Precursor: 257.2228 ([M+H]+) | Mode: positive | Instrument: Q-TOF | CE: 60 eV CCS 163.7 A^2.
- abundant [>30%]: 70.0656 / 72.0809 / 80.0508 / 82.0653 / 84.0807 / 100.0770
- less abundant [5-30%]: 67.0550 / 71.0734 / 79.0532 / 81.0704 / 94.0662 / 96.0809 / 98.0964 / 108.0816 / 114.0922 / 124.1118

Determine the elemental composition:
C14H28N2O2
Give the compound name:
N,2,2-trimethyl-3-[(2,2,5,5-tetramethyloxolan-3-yl)amino]propanamide
What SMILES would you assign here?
CNC(=O)C(C)(C)CNC1CC(C)(C)OC1(C)C
